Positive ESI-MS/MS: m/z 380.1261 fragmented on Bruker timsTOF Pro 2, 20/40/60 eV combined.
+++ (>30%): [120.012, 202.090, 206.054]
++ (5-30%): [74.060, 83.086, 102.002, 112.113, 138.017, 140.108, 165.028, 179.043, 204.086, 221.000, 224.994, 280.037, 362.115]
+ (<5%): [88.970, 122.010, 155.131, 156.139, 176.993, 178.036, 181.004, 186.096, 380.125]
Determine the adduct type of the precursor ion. [M+H]+
Neutral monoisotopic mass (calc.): 379.1177
Best-matching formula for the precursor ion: C15H21F3N3O3S+
Assigned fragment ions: 362.115 C15H19F3N3O2S+; 280.037 C9H9F3N3O2S+; 120.012 C3H6NO2S+
Any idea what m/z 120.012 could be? C3H6NO2S+
Determine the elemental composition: C15H20F3N3O3S
Structure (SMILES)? CN(C(=O)CS(=O)Cc1nc(O)cc(C(F)(F)F)n1)C1CCCCC1
